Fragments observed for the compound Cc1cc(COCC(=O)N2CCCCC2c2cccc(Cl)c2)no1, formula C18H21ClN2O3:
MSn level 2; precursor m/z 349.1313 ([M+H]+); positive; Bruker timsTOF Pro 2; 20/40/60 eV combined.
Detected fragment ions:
s [>30%]: 96.045 [C5H6NO+]; 126.055 [C6H8NO2+]; 154.051 [C7H8NO3+]; 349.132 [C18H22ClN2O3+]
m [5-30%]: 125.016 [C7H6Cl+]
w [<5%]: 183.105 [C13H13N+]; 129.070 [C10H9+]
Ion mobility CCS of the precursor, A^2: 183.1
